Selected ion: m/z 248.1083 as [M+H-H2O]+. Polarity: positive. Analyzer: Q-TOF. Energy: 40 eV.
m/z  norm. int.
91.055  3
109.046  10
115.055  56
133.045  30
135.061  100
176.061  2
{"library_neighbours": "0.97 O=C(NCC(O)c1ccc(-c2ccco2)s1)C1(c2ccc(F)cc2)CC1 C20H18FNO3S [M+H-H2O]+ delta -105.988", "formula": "C14H16FNO3", "groups": "carboxylic acid, amide, benzene ring, aryl fluoride", "smiles": "CCN(CC(=O)O)C(=O)C1(c2ccccc2F)CC1"}
